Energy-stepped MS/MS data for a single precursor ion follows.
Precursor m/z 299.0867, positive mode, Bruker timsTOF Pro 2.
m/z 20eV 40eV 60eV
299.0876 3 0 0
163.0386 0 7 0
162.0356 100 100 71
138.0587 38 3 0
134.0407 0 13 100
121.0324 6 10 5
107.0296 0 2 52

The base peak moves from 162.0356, C9H5FNO+, at the lowest energy to 134.0407, C8H5FN+, at the highest.
How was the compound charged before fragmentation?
[M+H]+
Identify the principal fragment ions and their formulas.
162.0356 C9H5FNO+; 138.0587 C4H12NO2S+; 134.0407 C8H5FN+
Assigned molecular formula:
C13H15FN2O3S
In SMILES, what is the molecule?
CS(=O)(=O)CCCNC(=O)c1c[nH]c2ccc(F)cc12
